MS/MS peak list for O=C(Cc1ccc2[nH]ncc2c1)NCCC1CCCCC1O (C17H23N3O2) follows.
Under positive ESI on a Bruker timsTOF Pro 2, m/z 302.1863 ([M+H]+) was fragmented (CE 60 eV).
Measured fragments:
strong (>30%): 131.0610 [C8H7N2+]
medium (5-30%): 77.0393 [C6H5+] 104.0505 159.0561 [C9H7N2O+]
weak (<5%): 81.0708 [C6H9+] 103.0548 132.0452
Collision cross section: 177.0
